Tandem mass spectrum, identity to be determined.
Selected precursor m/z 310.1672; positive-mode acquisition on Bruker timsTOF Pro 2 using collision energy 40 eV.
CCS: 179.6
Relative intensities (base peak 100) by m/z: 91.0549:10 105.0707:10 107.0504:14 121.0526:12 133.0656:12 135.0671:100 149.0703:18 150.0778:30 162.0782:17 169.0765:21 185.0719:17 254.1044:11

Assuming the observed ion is [M+H]+, M is 310.1672 - 1.0073 = 309.1599 Da.
Candidate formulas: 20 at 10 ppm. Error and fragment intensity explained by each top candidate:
C15H24N3O2P -2.2 ppm, 86%
C16H24ClN3O -2.8 ppm, 86%
C17H19N5O +3.1 ppm, 100%
C13H24FNO6 +3.7 ppm, 84%
C16H23NO5 +7.4 ppm, 86%
Selected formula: C17H19N5O (error +3.1 ppm, RDBE 11).
Fragment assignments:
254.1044 C13H12N5O+, loss of C4H8
162.0782 C7H8N5+, loss of C10H12O
150.0778 C6H8N5+, loss of C11H12O
135.0671 C6H7N4+, loss of C11H13NO
133.0656 C9H9O+, loss of C8H11N5
121.0526 C5H5N4+, loss of C12H15NO
107.0504 C7H7O+, loss of C10H13N5
105.0707 C8H9+, loss of C9H11N5O
91.0549 C7H7+, loss of C10H13N5O; benzyl/tropylium
Confirmed: Cc1nc2ccc(NCc3ccccc3OCC3CC3)nn2n1 (C17H19N5O).
